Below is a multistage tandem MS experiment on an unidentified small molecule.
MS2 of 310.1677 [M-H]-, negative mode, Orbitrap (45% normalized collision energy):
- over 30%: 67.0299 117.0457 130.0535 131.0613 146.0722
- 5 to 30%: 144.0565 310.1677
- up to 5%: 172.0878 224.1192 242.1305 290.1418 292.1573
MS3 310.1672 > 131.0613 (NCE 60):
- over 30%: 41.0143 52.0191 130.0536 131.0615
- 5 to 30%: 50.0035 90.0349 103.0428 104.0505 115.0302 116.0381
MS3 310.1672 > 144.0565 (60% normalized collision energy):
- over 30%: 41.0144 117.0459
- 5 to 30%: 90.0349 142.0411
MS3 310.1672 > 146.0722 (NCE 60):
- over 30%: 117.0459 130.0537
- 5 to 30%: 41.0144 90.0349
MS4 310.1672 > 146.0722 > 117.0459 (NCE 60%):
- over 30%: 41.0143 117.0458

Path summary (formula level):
C17H20N5O- -(C9H13N3O)-> C8H7N2-
C17H20N5O- -(C9H14N2O)-> C8H6N3-
C17H20N5O- -(C9H12N2O)-> C8H8N3- -(CH3N)-> C7H5N2-
formula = C17H21N5O
smiles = OC1CC(Cn2cccn2)CC1NCc1cccc2cn[nH]c12
